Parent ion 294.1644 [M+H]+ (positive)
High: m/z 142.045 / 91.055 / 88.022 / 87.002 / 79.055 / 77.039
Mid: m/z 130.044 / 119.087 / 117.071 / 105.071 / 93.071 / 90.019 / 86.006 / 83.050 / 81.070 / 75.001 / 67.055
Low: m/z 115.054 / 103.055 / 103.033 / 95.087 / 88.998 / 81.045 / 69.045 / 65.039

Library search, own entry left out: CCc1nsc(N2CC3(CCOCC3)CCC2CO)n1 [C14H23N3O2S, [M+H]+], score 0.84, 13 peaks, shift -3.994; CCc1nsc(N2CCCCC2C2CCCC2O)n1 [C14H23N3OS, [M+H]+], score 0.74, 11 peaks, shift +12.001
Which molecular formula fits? C15H23N3OS
Key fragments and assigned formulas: 91.055 C7H7+; 87.002 C2H3N2S+; 77.039 C6H5+
Structure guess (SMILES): C12(CCC1)CN(c1nc(CC)ns1)C2C1CCOCC1
Instrument: Bruker timsTOF Pro 2
CE: 60 eV
Collision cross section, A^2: 166.2
